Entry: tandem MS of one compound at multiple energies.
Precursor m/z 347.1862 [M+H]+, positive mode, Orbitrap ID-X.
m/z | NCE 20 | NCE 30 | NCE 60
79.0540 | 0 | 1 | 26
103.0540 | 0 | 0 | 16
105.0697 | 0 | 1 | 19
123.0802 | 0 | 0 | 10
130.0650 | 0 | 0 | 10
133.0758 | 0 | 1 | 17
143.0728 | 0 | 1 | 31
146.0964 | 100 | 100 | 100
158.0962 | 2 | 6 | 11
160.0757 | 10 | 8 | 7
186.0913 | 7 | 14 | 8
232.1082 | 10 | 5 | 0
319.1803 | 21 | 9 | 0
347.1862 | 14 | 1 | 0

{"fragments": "160.0757 C10H10NO+; 143.0728 C10H9N+; 105.0697 C8H9+; 103.0540 C8H7+; 79.0540 C6H7+", "formula": "C21H22N4O", "smiles": "CCc1ccc(-n2nnc(C(=O)N3CCCc4ccccc43)c2C)cc1"}
